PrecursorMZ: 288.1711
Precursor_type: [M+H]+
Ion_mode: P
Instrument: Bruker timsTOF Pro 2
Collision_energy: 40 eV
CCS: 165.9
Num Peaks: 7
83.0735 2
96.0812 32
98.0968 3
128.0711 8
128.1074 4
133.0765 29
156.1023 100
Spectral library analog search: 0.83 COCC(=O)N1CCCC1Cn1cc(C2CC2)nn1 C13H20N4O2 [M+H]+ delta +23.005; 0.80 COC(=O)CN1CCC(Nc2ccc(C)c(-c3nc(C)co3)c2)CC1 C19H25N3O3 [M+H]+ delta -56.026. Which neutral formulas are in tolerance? C9H21N9S (-0.8 ppm), C16H21N3O2 (+1.6 ppm), C13H22FN3O3 (-2.4 ppm), C13H25ClF3N (+3.7 ppm), C11H22ClN7 (+4.5 ppm); 13 CHNOPSFCl formulas within 10 ppm. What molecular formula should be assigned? C16H21N3O2. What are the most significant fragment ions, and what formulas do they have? 156.1023 C8H14NO2+, 133.0765 C8H9N2+, 128.1074 C7H14NO+, 128.0711 C6H10NO2+, 96.0812 C6H10N+. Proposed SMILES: COC(=O)CN1CCCCC1c1nc2ccccc2n1C.
